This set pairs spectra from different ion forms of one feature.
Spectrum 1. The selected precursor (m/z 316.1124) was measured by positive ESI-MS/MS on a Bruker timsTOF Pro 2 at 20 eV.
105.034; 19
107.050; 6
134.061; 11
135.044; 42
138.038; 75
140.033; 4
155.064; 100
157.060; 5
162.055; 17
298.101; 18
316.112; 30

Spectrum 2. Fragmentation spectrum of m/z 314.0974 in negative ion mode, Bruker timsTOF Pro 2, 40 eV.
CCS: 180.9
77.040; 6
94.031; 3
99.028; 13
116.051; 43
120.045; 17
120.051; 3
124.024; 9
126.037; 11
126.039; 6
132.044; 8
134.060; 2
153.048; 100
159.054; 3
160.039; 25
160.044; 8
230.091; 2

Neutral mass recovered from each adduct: 315.1051 from 316.1124 as [M+H]+; 315.1047 from 314.0974 as [M-H]-.
1. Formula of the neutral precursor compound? C16H17N3O2S
2. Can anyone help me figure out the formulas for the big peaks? from the [M+H]+ precursor, 298.101 C16H16N3OS+, 162.055 C9H8NO2+, 155.064 C7H11N2S+, 138.038 C7H8NS+, 105.034 C7H5O+
3. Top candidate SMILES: O=C(CNC(=O)c1ccccc1)NCc1csc(C2CC2)n1
